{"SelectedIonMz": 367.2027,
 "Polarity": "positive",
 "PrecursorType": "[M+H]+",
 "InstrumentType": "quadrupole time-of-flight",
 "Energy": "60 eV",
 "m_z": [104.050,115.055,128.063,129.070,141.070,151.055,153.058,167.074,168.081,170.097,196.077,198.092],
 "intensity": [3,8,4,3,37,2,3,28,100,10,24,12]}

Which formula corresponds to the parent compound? C22H26N2O3. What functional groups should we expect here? amide, benzene ring, pyridine, morpholine. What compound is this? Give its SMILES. n1c(-c2ccccc2)ccc(C(=O)N2CC(C)OC3(CCOCC3)C2)c1C. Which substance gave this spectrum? 2-methyl-4-(2-methyl-6-phenylpyridine-3-carbonyl)-1,9-dioxa-4-azaspiro[5.5]undecane.
